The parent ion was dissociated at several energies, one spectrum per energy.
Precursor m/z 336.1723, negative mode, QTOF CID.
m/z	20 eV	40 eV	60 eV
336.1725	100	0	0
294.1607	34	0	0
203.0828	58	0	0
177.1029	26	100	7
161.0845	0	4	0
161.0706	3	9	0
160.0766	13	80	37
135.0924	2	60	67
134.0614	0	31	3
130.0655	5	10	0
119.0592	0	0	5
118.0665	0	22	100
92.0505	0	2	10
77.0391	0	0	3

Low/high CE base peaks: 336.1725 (C20H22N3O2-) / 118.0665 (C8H8N-).
- Precursor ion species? [M-H]-
- Elemental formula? C20H23N3O2
- Identify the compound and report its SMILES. CC(=O)Nc1cccc(C(C)NC(=O)NC2CCc3ccccc32)c1
